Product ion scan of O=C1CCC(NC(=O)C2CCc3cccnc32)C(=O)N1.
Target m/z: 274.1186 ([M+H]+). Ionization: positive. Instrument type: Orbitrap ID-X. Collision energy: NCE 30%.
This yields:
118.065 100
136.076 5
146.060 26
163.087 28
256.108 3
274.119 9
